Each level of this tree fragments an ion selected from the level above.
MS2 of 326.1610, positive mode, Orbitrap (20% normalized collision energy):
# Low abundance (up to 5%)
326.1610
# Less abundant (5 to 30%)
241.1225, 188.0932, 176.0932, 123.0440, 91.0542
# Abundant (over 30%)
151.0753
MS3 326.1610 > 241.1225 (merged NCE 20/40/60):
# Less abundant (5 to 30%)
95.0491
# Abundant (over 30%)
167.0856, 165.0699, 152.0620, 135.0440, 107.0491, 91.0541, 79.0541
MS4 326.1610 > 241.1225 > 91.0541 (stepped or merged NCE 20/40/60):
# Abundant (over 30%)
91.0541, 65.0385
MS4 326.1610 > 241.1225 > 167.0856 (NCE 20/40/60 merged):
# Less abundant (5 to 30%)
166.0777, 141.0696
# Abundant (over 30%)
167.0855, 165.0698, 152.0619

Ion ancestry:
C17H20N5O2+ -(CH3N5)-> C16H17O2+ -(C9H10O2)-> C7H7+
C17H20N5O2+ -(CH3N5)-> C16H17O2+ -(C3H6O2)-> C13H11+
What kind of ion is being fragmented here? [M+H]+
Which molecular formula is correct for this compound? C17H19N5O2
Enter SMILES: CCOc1cccc(CNc2nn[nH]n2)c1OCc1ccccc1
